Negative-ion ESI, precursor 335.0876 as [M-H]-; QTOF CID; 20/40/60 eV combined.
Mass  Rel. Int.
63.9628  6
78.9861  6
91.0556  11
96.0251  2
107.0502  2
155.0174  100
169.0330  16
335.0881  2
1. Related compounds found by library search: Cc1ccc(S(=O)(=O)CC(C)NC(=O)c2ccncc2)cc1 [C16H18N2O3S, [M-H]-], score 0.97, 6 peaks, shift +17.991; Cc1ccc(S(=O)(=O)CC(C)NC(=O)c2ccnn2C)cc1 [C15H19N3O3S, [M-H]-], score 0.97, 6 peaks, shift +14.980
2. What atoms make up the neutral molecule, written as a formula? C16H17FN2O3S
3. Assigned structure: Cc1ccc(S(=O)(=O)CC(C)NC(=O)c2ccncc2F)cc1
4. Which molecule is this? 3-fluoro-N-[1-(4-methylbenzenesulfonyl)propan-2-yl]pyridine-4-carboxamide
